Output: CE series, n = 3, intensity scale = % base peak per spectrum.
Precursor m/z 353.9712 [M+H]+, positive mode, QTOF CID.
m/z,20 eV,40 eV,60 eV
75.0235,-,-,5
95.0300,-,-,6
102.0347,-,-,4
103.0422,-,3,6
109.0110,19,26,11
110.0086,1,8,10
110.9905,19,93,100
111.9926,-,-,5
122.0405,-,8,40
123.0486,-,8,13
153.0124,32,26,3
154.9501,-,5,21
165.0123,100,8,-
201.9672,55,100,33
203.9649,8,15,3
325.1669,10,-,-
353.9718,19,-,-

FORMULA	C13H9BrFN3OS
SMILES	N(Cc1nnc(-c2cccs2)o1)c1c(F)cccc1Br
